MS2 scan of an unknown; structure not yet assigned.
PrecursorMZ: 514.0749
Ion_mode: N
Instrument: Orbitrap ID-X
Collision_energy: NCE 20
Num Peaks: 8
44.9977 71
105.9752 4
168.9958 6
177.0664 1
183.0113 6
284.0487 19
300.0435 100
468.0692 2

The [M+HCOO]- assignment implies a neutral mass of 514.0749 - 44.9982 = 469.0767 Da.
We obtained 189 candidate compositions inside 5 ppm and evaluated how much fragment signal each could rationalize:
C17H18Cl2FN9S 0.0 ppm, 100%
C18H15F4N7S2 +0.1 ppm, 100%
C22H19N3O5S2 +0.2 ppm, 100%
C14H15N9O8S +0.6 ppm, 100%
Fragment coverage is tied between C22H19N3O5S2 and C18H15F4N7S2; the assignment is C22H19N3O5S2 (+0.2 ppm, RDBE 15).
Major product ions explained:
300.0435 C14H10N3O3S-, loss of C9H10O4S
284.0487 C14H10N3O2S-, loss of C9H10O5S
183.0113 C8H7O3S-, loss of C15H13N3O4S
168.9958 C7H5O3S-, loss of C16H15N3O4S
105.9752 C5NS-, loss of C18H20N2O7S
Fragments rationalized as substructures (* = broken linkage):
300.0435 *Oc1cc(-n2cnc3cc(OC)c(OC)cc32)sc1C#N
284.0487 *c1cc(-n2cnc3cc(OC)c(OC)cc32)sc1C#N
183.0113 *OCc1ccccc1S(C)(=O)=O
168.9958 *OCc1ccccc1S(*)(=O)=O
Compound: C(#N)c1sc(-n2cnc3cc(OC)c(OC)cc32)cc1OCc1ccccc1S(C)(=O)=O; Formula: C22H19N3O5S2
Q: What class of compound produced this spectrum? Organoheterocyclic compounds > Benzimidazoles
